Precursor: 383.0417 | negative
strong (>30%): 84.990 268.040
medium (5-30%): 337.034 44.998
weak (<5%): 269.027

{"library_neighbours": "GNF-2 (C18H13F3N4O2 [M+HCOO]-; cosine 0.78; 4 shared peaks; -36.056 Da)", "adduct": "[M+HCOO]-", "formula": "C16H10ClF3N2O", "groups": "aniline nitrogen; benzene ring; pyridine; trifluoromethyl; aryl chloride", "smiles": "c12nc(Nc3ccc(OC(F)(F)F)cc3)ccc1cccc2Cl", "instrument": "Orbitrap ID-X", "collision_energy": "NCE 60%"}
